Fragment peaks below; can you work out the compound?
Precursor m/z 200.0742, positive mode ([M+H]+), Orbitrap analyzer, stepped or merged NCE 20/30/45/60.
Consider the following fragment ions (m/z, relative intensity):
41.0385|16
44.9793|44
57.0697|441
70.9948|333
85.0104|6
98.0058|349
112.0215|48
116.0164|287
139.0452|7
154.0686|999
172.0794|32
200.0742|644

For [M+H]+ the neutral molecule weighs 200.0742 - 1.0073 = 199.0669.
3 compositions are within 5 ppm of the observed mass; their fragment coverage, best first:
C9H13NO2S +1.1 ppm, 100%
C6H14FNO3S -4.6 ppm, 20%
C7H7F2N5 -0.1 ppm, 1%
C9H13NO2S accounts for m/z 154.0686 as C8H12NS+, something the runner-up C6H14FNO3S cannot do.
Top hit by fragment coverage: C9H13NO2S [+1.1 ppm, RDBE 4]
Fragment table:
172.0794 C8H14NOS+, loss of carbon monoxide (CO)
154.0686 C8H12NS+, loss of formic acid (or H2O + CO) (CH2O2)
116.0164 C4H6NOS+, loss of C5H8O
98.0058 C4H4NS+, loss of C5H10O2
57.0697 C4H9+, loss of C5H5NO2S; butyl cation
Pieces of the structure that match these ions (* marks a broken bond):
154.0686 *Cc1csc(C(C)(C)C)n1
98.0058 *Cc1csc(*)n1
57.0697 *C(C)(C)C
Hence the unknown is CC(C)(C)c1nc(CC(=O)O)cs1, corresponding to C9H13NO2S.
